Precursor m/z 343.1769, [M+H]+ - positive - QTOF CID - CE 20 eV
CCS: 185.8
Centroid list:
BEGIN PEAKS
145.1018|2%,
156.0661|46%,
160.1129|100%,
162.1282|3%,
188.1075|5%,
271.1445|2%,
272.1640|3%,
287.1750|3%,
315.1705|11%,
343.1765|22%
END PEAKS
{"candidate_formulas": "C18H22N4O3 (+1.3 ppm), C13H25F3N4OS (-1.4 ppm), C14H27FO8 (+1.8 ppm), C18H30O2S2 (+2.6 ppm); 49 CHNOPSFCl formulas within 10 ppm", "formula": "C18H22N4O3", "precursor_ion": "C18H23N4O3+", "fragments": "188.1075 C12H14NO+; 162.1282 C11H16N+; 160.1129 C11H14N+", "smiles": "Cc1cc(C)c2c(c1)CN(C(=O)c1cn(C3COCC3O)nn1)CC2"}
